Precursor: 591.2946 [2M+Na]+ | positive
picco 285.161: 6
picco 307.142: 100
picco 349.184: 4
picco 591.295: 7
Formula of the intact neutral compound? C17H20N2O2. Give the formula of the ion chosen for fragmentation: C34H40N4NaO4+. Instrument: Bruker timsTOF Pro 2. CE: 20 eV. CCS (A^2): 246.2.
